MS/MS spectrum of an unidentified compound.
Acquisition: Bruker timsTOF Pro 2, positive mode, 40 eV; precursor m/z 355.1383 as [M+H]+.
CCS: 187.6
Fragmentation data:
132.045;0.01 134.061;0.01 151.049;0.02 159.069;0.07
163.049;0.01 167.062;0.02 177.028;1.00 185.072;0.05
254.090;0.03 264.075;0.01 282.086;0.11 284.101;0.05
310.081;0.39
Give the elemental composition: C16H17F3N4O2
Which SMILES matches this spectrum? CCNC(=O)c1ccc(C)c(NC(=O)c2cnn(CC(F)(F)F)c2)c1
